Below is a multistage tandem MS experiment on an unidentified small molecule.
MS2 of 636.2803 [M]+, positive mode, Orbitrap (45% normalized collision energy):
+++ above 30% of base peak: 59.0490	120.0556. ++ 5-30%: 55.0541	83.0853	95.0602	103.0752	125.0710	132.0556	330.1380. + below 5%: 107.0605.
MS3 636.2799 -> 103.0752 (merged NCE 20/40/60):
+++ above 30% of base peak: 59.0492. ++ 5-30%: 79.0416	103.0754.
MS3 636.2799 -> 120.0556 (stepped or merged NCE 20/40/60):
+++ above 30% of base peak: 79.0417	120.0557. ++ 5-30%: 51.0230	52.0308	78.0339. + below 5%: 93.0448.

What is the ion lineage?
C30H43ClN5O8+ -(C25H32ClN5O6)-> C5H11O2+
C30H43ClN5O8+ -(C24H37ClN2O8)-> C6H6N3+
Based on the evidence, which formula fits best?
C30H43ClN5O8+
Which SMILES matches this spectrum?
COCCOCCOCCOCCOC(=O)OC[n+]1ccc(NC(=NCCCCCCOc2ccc(Cl)cc2)NC#N)cc1
Compound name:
Teglarinad
